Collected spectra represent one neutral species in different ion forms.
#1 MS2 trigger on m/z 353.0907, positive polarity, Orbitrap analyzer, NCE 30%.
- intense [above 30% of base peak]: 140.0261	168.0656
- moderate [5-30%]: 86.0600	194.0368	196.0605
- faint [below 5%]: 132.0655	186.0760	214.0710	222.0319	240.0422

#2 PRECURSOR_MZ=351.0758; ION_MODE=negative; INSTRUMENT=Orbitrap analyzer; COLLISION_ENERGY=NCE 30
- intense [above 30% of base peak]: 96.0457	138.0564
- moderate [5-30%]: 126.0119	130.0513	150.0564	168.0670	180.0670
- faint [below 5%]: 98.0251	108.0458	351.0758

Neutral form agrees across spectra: 352.0834 from 353.0907 as [M+H]+, 352.0831 from 351.0758 as [M-H]-.
FORMULA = C16H17ClN2O5
FRAGMENTS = from the [M+H]+ precursor, 196.0605 C9H10NO4+, 194.0368 C10H9ClNO+, 168.0656 C8H10NO3+, 140.0261 C7H7ClN+, 86.0600 C4H8NO+
SMILES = O=C(NC1(C(=O)O)CCOC1)C1CC(=O)N(c2ccccc2Cl)C1
